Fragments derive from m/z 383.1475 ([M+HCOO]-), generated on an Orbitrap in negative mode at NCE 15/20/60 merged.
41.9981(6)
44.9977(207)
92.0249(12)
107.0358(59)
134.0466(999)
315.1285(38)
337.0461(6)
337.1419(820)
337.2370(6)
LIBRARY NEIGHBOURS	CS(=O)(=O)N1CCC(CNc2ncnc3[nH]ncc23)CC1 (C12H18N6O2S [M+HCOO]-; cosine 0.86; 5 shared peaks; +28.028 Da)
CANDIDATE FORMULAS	C17H18N6O2 (+0.5 ppm), C14H24F6S (-2.9 ppm), C16H31ClOS2 (-3.5 ppm), C15H23N4O3P (-4.4 ppm); 28 CHNOPSFCl formulas within 5 ppm
FORMULA	C17H18N6O2
FRAGMENTS	337.1419 C17H17N6O2-; 134.0466 C5H4N5-
DIAGNOSTIC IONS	134.0466 = deprotonated adenine
SMILES	n1cn(CCC(=O)NC2COc3ccccc3C2)c2ncnc(N)c12
